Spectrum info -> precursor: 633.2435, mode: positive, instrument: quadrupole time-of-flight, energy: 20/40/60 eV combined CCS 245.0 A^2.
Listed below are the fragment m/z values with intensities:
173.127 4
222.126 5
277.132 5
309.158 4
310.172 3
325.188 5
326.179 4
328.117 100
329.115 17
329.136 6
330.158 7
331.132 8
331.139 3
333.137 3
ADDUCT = [2M+Na]+
FORMULA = C16H19NO5
FRAGMENTS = 222.126 C14H17NNa+
GROUPS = carboxylic acid; amide; methoxy; benzene ring; morpholine
SMILES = COc1cccc(C2CC2C(=O)N2CCOC(C(=O)O)C2)c1
